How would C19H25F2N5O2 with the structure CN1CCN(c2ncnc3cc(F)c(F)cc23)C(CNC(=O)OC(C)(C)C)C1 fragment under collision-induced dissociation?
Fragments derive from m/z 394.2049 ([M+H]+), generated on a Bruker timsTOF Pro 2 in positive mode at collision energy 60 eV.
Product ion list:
     Mass Intensity
===================
   70.065       115
   72.081        48
   82.066        52
   96.081        54
   99.092        65
  111.093        78
  152.032        74
  164.031        46
  165.027       503
  167.042       203
  181.058       434
  182.055       201
  194.053        60
  206.053       272
  208.069      1000
  218.053        61
  220.069       887
  234.084       406
  263.112        47
  277.127       316
